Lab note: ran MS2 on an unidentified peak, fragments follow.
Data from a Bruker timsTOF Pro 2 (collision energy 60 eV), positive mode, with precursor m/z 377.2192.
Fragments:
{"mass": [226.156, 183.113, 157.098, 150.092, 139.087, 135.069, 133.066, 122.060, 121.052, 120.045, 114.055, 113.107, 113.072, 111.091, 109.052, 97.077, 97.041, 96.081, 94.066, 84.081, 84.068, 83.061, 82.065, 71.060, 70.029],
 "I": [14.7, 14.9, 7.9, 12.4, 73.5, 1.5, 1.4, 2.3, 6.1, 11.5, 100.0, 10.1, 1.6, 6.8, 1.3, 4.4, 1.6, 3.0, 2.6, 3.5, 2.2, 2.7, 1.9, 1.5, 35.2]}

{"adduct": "[M+H]+", "neutral_mass": "376.2111", "precursor_ion": "C19H29N4O4+", "fragments": "226.156 C11H20N3O2+, 183.113 C9H15N2O2+, 139.087 C7H11N2O+, 114.055 C5H8NO2+, 70.029 C3H4NO+", "formula": "C19H28N4O4", "rdbe": "8", "groups": "amide, methoxy, tertiary amine, urea, benzene ring, piperazine, morpholine", "name": "N-(2-methoxyphenyl)-2-[4-(morpholine-4-carbonyl)piperazin-1-yl]propanamide", "smiles": "COc1ccccc1NC(=O)C(C)N1CCN(C(=O)N2CCOCC2)CC1"}
